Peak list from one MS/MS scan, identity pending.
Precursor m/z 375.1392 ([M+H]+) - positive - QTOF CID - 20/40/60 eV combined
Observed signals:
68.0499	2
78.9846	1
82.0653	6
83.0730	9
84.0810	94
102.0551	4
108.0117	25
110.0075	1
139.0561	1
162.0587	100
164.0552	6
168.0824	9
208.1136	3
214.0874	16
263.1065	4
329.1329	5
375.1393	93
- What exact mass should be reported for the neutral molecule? 374.1312
- Precursor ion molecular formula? C16H24FN2O5S+
- Dominant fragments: 214.0874 C10H13FNO3+; 168.0824 C9H11FNO+; 162.0587 C6H12NO2S+; 108.0117 C2H6NO2S+; 84.0810 C5H10N+
- The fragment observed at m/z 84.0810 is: C5H10N+
- Neutral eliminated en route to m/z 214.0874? C6H11NO2S
- What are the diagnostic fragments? 84.0810 = tetrahydropyridinium (piperidine type)
- Identify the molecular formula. C16H23FN2O5S
- Total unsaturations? 6
- Which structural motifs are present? carboxylic acid, tertiary amine, sulfonamide, benzene ring, piperidine, aryl fluoride
- Suggested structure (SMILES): CS(=O)(=O)N1CCC(N(CCOc2ccc(F)cc2)CC(=O)O)CC1
